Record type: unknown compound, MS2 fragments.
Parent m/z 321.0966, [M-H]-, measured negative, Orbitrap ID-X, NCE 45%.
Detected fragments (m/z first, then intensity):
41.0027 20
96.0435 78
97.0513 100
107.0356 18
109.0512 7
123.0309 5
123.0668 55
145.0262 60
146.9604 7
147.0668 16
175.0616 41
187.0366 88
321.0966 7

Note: [M-H]- assumed; M = 321.0966 + 1.0073 = 322.1039 Da.
33 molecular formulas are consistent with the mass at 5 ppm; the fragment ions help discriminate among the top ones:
C13H10N10O -0.1 ppm, 98%
C15H13F3N4O -0.8 ppm, 98%
C10H11FN10O2 -3.6 ppm, 98%
C12H14N6O5 +4.1 ppm, 98%
Equal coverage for C15H13F3N4O and C13H10N10O in the MS/MS; the formula we report is C15H13F3N4O (-0.8 ppm, RDBE 10).
Working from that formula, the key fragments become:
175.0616 C8H7N4O-, loss of C7H5F3
147.0668 C7H7N4-, loss of C8H5F3O
145.0262 C7H4F3-, loss of C8H8N4O
109.0512 C4H5N4-, loss of C11H7F3O
97.0513 C3H5N4-, loss of C12H7F3O
96.0435 C3H4N4-, loss of C12H8F3O
Correct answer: Cc1nc(NCc2ccc(-c3cccc(C(F)(F)F)c3)o2)n[nH]1 with formula C15H13F3N4O
